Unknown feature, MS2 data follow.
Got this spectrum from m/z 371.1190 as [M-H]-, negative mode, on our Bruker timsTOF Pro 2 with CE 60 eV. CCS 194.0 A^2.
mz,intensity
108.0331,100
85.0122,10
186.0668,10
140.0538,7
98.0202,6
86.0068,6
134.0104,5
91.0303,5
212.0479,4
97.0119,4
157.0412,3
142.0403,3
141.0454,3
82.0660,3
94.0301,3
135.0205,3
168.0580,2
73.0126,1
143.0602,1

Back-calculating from [M-H]-, 371.1190 + 1.0073 yields a neutral mass of 372.1263 Da.
With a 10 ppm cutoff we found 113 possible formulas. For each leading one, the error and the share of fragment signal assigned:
C11H20N10OS2 -0.1 ppm, 100%
C15H21FN4O4S -1.3 ppm, 100%
C18H20N4O3S +1.8 ppm, 100%
Product-ion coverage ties C18H20N4O3S with C11H20N10OS2; formula assigned as C18H20N4O3S (+1.8 ppm, RDBE 11).
Interpretation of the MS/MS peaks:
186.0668 C10H8N3O-, loss of C8H11NO2S
140.0538 C7H10NS-, loss of C11H9N3O3
108.0331 C5H4N2O-, loss of C13H15N2O2S
98.0202 C5H6S-, loss of C13H13N4O3
85.0122 C4H5S-, loss of C14H14N4O3
Substructures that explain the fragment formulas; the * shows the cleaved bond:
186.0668 *Nc1ccc(Oc2cccnc2)nc1
108.0331 *Nc1ccc(O*)nc1
Matched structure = 9-oxo-N-[6-(pyridin-3-yloxy)pyridin-3-yl]-9lambda4-thia-3-azabicyclo[4.2.1]nonane-3-carboxamide, C18H20N4O3S, O=C(Nc1ccc(Oc2cccnc2)nc1)N1CCC2CCC(C1)S2=O
